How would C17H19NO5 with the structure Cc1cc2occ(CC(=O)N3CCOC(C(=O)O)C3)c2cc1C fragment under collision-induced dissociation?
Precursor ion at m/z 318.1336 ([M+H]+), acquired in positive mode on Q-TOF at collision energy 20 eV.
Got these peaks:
MINOR (below 5%):
187.075 [C12H11O2+]
MODERATE (5-30%):
86.060 [C4H8NO+] / 130.050 [C5H8NO3+] / 272.129 [C16H18NO3+]
MAJOR (above 30% of base peak):
132.066 [C5H10NO3+] / 159.081 [C11H11O+] / 318.134 [C17H20NO5+]
Ion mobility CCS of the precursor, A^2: 174.3
